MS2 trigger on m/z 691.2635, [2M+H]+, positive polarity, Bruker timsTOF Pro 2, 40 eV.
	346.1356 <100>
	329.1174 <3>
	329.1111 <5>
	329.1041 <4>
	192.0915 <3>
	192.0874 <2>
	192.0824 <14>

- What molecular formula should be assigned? C18H17F2N3O2
- Identify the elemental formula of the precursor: C36H35F4N6O4+
- Major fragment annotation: 346.1356 C18H18F2N3O2+, 192.0824 C11H11FNO+
- Substructures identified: amide, aniline nitrogen, benzene ring, pyrrolidine, aryl fluoride
- Can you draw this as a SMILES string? NC(=O)c1ccc(NC(=O)c2ccc(N3CCCC3)c(F)c2)cc1F
